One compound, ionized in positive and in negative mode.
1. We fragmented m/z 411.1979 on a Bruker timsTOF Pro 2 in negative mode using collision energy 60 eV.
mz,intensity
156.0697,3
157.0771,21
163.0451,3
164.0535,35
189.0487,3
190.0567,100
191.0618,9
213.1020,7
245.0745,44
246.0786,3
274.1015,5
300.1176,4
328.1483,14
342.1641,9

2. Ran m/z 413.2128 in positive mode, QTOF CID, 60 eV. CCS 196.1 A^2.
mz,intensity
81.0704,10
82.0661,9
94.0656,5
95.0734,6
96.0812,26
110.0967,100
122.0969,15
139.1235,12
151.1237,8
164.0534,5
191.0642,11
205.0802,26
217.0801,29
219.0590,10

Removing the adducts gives 412.2052 from 411.1979 as [M-H]-; 412.2055 from 413.2128 as [M+H]+.
formula: C21H28N6OS
fragments: from the [M-H]- precursor, 342.1641 C19H24N3OS-; 328.1483 C18H22N3OS-; 245.0745 C13H13N2OS-; 190.0567 C10H10N2S-; 164.0535 C9H10NS-
smiles: N#Cc1c(NC(=O)CCN2CCCCC2Cn2ccnn2)sc2c1CCCCC2
